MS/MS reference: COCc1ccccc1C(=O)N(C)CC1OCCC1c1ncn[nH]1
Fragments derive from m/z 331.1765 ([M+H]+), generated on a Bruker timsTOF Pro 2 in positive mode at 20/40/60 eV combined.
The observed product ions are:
-----
91.0548,337 C7H7+
110.0718,56 C5H8N3+
119.0497,295 C8H7O+
148.0765,111 C9H10NO+
149.0604,999 C9H9O2+
152.0826,84 C7H10N3O+
299.1511,244 C16H19N4O2+
331.1773,190 C17H23N4O3+
-----
